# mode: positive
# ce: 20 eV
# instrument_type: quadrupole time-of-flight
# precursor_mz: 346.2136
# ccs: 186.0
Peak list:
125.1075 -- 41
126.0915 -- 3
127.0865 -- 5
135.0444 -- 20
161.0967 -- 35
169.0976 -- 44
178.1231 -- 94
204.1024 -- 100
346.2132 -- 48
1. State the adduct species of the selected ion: [M+H]+
2. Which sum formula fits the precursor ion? C19H28N3O3+
3. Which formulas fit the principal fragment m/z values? 204.1024 C12H14NO2+; 178.1231 C11H16NO+; 169.0976 C8H13N2O2+; 161.0967 C11H13O+; 127.0865 C6H11N2O+; 125.1075 C7H13N2+
4. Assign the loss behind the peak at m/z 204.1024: C7H14N2O
5. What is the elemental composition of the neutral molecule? C19H27N3O3
6. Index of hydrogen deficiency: 8
7. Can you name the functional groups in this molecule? amide, methoxy, urea, benzene ring, piperidine, pyrrolidine
8. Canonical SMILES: COc1ccc(C2CCN(C(=O)NC3CCN(C(C)=O)CC3)C2)cc1
